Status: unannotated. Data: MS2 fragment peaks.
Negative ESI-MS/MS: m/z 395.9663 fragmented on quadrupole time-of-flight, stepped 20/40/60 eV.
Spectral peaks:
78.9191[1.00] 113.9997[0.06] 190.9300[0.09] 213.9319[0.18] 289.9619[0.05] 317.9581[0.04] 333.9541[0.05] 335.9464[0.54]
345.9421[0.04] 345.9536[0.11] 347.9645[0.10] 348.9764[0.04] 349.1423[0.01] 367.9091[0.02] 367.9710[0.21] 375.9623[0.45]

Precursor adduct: [M+HCOO]-. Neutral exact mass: 350.9706. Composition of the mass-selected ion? C16H9BrF2NO4-. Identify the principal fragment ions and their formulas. 335.9464 C14H5BrF2NO2-; 289.9619 C13H6BrFNO-; 190.9300 C6H2BrF2-; 78.9191 Br-. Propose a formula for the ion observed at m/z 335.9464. C14H5BrF2NO2-. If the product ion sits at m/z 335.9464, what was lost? C2H4O2. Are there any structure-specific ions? 78.9191 = bromide. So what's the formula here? C15H8BrF2NO2. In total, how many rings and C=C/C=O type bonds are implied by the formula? 11. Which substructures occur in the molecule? imide; benzene ring; aryl fluoride; aryl bromide. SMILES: O=C1Cc2ccccc2C(=O)N1c1c(F)cc(Br)cc1F. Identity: 2-(4-bromo-2,6-difluorophenyl)-1,2,3,4-tetrahydroisoquinoline-1,3-dione.
